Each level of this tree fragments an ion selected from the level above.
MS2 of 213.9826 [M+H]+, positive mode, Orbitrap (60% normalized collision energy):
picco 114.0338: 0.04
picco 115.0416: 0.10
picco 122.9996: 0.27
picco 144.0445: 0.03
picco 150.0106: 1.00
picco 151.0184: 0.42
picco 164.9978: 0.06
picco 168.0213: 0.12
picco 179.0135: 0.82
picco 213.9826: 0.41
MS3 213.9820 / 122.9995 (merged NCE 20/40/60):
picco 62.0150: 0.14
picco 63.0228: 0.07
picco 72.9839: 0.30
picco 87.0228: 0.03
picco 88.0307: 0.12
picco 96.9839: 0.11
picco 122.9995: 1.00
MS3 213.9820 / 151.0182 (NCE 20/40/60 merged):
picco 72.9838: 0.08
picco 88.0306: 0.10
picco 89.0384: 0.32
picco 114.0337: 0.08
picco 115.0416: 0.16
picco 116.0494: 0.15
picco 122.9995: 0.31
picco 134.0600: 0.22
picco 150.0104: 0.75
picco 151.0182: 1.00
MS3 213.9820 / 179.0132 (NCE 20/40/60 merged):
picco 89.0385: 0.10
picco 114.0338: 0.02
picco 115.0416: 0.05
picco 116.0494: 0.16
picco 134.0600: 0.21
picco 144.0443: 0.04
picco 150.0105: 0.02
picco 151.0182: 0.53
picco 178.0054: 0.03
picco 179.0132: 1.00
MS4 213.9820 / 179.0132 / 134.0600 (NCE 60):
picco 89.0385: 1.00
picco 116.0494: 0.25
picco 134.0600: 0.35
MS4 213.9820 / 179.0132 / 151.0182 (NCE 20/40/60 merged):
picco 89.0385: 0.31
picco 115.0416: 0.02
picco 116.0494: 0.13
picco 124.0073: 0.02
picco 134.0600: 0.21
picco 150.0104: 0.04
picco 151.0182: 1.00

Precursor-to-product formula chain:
C9H6Cl2NO+, minus CClO gives C8H6ClN+
C9H6Cl2NO+, minus Cl gives C9H6ClNO+, minus CO gives C8H6ClN+
1. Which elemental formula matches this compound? C9H5Cl2NO
2. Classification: Haloquinolines
3. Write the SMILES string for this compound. Oc1c(Cl)cc(Cl)c2cccnc12
4. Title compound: chloroxine
